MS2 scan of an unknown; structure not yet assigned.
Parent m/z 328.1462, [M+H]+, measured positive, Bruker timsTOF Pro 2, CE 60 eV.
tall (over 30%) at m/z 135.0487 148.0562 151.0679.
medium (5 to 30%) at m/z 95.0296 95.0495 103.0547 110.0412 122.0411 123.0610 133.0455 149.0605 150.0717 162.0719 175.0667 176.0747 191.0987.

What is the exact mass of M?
327.1383
Give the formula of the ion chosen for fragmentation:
C18H19FN3O2+
Assigned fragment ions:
191.0987 C11H12FN2+, 176.0747 C10H9FN2+, 175.0667 C10H8FN2+, 95.0495 C6H7O+, 95.0296 C6H4F+
Fragment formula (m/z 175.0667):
C10H8FN2+
What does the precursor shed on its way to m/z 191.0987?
C7H7NO2
Which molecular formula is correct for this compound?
C18H18FN3O2
What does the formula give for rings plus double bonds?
11
Does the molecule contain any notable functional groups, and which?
amide; benzene ring; furan; pyrazole; aryl fluoride
Candidate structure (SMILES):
c1cc(F)ccc1-n1nc(C)c(C(=O)NC(C)c2ccco2)c1C
